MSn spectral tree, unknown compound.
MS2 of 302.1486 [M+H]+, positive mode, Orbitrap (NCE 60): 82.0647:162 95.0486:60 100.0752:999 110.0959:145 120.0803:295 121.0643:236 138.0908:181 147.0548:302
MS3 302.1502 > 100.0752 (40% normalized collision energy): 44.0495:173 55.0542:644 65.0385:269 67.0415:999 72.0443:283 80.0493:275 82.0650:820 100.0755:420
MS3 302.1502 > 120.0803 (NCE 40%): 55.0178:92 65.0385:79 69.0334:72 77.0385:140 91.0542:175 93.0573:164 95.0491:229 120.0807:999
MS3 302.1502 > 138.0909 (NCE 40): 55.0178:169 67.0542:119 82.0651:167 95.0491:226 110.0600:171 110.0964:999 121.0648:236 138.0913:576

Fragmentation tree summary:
C16H20N3O3+ -(C11H10N2O2)-> C5H10NO+
C16H20N3O3+ -(C8H10N2O3)-> C8H10N+
C16H20N3O3+ -(C8H8N2O2)-> C8H12NO+
Question: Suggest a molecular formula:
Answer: C16H19N3O3
Question: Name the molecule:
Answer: Febrifugine
Question: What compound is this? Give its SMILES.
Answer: O=C(CC1NCCCC1O)Cn1cnc2ccccc2c1=O
